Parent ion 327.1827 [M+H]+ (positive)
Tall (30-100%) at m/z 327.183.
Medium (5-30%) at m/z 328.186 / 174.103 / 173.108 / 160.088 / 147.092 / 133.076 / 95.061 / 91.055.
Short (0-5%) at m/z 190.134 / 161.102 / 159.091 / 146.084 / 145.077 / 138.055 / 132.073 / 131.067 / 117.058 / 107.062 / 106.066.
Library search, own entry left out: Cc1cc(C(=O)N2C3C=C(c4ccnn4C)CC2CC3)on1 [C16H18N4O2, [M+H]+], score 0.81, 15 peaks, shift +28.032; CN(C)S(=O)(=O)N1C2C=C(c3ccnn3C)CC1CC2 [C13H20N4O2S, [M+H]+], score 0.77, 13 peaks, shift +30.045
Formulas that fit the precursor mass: C15H23FN4O3 (0.0 ppm), C17H27ClN2O2 (-2.1 ppm), C18H22N4O2 (+3.5 ppm), C14H27FO7 (+4.1 ppm), C16H32Cl2O2 (-7.7 ppm); 31 CHNOPSFCl formulas within 10 ppm
What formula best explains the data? C18H22N4O2
Which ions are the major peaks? 190.134 C11H16N3+, 174.103 C10H12N3+, 173.108 C11H13N2+, 160.088 C9H10N3+, 147.092 C9H11N2+, 133.076 C8H9N2+, 95.061 C5H7N2+, 91.055 C7H7+
Candidate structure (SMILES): CCCc1cc(C(=O)N2C3C=C(c4ccnn4C)CC2CC3)no1
Which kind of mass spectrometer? Bruker timsTOF Pro 2
CE: 20/40/60 eV combined
Collision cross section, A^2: 185.8
